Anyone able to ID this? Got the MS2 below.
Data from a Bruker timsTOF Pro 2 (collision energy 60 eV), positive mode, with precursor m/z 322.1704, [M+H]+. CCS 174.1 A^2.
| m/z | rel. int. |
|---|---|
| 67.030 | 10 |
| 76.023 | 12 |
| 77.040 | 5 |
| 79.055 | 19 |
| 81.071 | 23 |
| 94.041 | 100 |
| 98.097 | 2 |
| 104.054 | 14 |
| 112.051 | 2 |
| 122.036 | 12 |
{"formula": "C15H23N5OS", "groups": "amide; tertiary amine; aniline nitrogen; thioether", "smiles": "Nc1nccnc1C(=O)NCC1(N2CCSCC2)CCCC1"}
